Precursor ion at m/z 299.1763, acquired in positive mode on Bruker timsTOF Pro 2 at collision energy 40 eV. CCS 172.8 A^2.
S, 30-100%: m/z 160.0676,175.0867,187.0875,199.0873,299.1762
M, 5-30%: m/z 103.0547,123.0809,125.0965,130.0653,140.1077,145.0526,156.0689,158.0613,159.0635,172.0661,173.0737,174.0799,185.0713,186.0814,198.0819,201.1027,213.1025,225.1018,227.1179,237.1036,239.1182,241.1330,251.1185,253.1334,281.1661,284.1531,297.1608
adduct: [M+H]+
neutral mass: 298.1681
precursor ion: C18H23N2O2+
formula: C18H22N2O2
rdbe: 9
groups: alcohol, methoxy, aniline nitrogen, benzene ring, pyridine, piperidine
smiles: c1(N2CCC(C3(O)CC3)CC2)nccc2c(OC)cccc12
